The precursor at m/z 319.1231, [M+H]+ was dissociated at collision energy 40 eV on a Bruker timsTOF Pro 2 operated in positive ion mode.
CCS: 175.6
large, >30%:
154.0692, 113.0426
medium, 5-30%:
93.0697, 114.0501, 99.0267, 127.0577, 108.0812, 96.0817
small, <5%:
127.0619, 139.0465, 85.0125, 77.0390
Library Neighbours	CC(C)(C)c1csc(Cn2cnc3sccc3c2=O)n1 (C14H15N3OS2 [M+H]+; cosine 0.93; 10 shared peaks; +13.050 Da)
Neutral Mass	318.1150
Candidate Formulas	C15H24ClO3P (+2.1 ppm), C15H18N4O2S (+2.4 ppm), C12H22ClF3N2S (+4.4 ppm); 59 CHNOPSFCl formulas within 10 ppm
Formula	C15H18N4O2S
Rdbe	9
Groups	nitrile, thiazole, pyrimidine
Smiles	CCn1cc(C#N)c(=O)n(Cc2nc(C(C)(C)C)cs2)c1=O
